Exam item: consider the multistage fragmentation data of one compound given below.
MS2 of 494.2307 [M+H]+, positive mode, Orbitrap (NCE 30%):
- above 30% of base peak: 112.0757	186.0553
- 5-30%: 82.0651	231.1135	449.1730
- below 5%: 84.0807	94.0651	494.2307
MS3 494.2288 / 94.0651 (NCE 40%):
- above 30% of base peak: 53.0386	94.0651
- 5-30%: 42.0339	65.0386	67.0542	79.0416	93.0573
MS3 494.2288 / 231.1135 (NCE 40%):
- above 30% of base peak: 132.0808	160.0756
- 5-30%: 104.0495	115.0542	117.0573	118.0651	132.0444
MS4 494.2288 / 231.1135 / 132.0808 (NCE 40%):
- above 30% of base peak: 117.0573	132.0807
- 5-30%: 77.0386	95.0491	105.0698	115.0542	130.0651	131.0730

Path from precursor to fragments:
C28H28N7O2+, minus C22H20N6O2 gives C6H8N+
C28H28N7O2+, minus C15H13N5 gives C13H15N2O2+, minus C4H5NO2 gives C9H10N+
Question: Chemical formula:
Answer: C28H27N7O2
Question: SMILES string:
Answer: CN(C)CC=CC(=O)Nc1cccc(C(=O)Nc2ccc(Nc3nccc(-c4cccnc4)n3)cc2)c1
Question: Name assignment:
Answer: JNK-IN-7
